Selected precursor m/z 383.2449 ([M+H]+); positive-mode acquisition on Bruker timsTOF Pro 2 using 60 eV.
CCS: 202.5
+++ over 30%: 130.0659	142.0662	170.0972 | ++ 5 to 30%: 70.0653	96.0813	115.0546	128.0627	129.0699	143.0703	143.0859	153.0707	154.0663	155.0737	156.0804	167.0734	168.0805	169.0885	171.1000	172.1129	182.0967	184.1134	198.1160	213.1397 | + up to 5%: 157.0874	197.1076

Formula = C22H30N4O2
Name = N-(1-{2-[4-(1H-indol-3-yl)piperidin-1-yl]acetyl}piperidin-3-yl)acetamide
Smiles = c12ccccc1c(C1CCN(CC(=O)N3CCCC(NC(C)=O)C3)CC1)c[nH]2
